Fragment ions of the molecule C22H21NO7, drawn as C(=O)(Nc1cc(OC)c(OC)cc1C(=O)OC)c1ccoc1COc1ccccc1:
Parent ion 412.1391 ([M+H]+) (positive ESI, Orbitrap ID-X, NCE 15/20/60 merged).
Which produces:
strong (>30%): 286.071 [C15H12NO5+] 318.097 [C16H16NO6+]
medium (5-30%): 145.065 [C10H9O+] 180.066 [C9H10NO3+] 198.055 [C12H8NO2+] 201.055 [C12H9O3+] 202.086 [C12H12NO2+] 214.050 [C12H8NO3+] 215.058 [C12H9NO3+] 230.081 [C13H12NO3+] 242.045 [C13H8NO4+] 242.081 [C14H12NO3+] 243.052 [C13H9NO4+] 258.076 [C14H12NO4+] 259.084 [C14H13NO4+] 274.107 [C15H16NO4+]
